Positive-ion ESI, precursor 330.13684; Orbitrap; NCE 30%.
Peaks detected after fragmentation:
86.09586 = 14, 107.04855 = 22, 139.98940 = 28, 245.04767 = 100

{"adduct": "[M+H]+", "neutral_mass": "329.1295", "candidate_formulas": "C18H20ClN3O (+0.2 ppm), C17H20N3O2P (+0.8 ppm), C12H21F2NO7 (+2.9 ppm), C10H18F3N5O4 (-4.6 ppm); 21 CHNOPSFCl formulas within 5 ppm", "formula": "C18H20ClN3O", "precursor_ion": "C18H21ClN3O+", "fragments": "245.04767 C13H10ClN2O+, 139.98940 C6H3ClNO+, 86.09586 C5H12N+", "smiles": "O=C(Nc1ccc(CN2CCCCC2)cc1)c1cccnc1Cl"}
